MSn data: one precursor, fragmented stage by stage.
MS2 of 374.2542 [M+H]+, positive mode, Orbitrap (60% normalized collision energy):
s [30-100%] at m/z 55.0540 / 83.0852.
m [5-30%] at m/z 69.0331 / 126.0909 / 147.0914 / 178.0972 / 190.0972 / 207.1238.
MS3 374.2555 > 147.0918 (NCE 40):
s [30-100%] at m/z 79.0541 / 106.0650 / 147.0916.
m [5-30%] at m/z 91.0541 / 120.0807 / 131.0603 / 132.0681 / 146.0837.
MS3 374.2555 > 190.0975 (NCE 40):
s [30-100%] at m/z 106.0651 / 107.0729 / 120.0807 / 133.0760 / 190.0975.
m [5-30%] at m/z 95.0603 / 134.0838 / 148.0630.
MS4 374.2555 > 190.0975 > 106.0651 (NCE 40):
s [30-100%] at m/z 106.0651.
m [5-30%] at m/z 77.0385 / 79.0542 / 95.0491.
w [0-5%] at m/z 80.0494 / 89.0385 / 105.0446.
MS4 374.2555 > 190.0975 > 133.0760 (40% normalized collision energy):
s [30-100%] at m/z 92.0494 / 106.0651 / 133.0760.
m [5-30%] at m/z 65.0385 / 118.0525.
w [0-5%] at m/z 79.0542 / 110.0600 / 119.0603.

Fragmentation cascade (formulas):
C20H32N5O2+ -(C11H21N3O2)-> C9H11N2+
C20H32N5O2+ -(C10H20N2O)-> C10H12N3O+ -(C3H4N2O)-> C7H8N+
C20H32N5O2+ -(C10H20N2O)-> C10H12N3O+ -(C2H3NO)-> C8H9N2+
Q: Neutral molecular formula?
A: C20H31N5O2
Q: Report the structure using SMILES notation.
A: CC1CCN(C(=O)N2CC(CNC(=O)C3CC3)C(c3cncn3C)C2)CC1
